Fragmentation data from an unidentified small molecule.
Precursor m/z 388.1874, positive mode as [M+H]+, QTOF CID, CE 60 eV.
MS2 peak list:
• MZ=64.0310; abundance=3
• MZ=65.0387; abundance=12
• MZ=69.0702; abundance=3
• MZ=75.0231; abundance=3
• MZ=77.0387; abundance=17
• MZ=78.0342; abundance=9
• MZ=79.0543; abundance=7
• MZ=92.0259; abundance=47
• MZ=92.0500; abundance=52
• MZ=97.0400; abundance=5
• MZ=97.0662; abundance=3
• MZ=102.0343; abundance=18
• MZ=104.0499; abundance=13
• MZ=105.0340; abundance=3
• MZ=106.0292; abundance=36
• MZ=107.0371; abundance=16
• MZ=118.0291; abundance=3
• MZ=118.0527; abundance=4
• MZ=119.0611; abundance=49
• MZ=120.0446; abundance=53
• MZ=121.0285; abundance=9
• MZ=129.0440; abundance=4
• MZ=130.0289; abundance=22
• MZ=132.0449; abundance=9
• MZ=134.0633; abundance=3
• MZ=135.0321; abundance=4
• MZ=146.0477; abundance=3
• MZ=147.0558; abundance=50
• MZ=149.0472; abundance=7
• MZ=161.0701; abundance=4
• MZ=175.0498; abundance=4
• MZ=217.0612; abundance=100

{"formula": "C20H25N3O5", "smiles": "Cc1nc(COc2cccc(C(=O)N3CC(C)OC4(CCOCC4)C3)c2)no1", "name": "2-methyl-4-{3-[(5-methyl-1,2,4-oxadiazol-3-yl)methoxy]benzoyl}-1,9-dioxa-4-azaspiro[5.5]undecane"}
